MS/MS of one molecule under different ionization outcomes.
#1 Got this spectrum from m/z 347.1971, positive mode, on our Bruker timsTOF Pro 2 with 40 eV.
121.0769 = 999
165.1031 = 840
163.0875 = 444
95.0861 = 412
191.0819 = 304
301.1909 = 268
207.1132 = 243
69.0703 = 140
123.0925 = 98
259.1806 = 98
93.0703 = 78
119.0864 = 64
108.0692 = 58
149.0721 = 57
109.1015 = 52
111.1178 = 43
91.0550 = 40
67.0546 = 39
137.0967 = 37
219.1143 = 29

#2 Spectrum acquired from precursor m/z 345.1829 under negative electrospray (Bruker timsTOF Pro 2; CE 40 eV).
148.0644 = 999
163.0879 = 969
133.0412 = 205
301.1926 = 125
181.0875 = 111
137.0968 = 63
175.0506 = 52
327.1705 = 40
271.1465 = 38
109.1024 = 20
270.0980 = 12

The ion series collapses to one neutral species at 346.1898 from 347.1971 as [M+H]+; 346.1902 from 345.1829 as [M-H]-.
Question: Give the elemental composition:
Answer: C19H26N2O4
Question: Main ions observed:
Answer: from the [M-H]- precursor, 301.1926 C18H25N2O2-; 181.0875 C10H13O3-; 163.0879 C9H11N2O-; 148.0644 C8H8N2O-; 137.0968 C9H13O-
Question: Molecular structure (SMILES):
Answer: CC(=O)N(C)c1ccc(NC(=O)CC2(C(=O)O)CCCCCC2)cc1
